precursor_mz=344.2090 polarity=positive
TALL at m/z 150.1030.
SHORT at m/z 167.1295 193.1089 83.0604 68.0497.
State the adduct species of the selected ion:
[M+H]+
Formula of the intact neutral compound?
C18H25N5O2
MS2 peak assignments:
193.1089 C9H13N4O+; 167.1295 C8H15N4+; 150.1030 C8H12N3+
Unsaturation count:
9
Which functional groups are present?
urea, benzene ring
Structure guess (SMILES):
CCc1nc2n(n1)CCCC2NC(=O)NCCOc1ccccc1C
Instrument:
Bruker timsTOF Pro 2
Collision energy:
40 eV
Collision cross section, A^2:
179.1
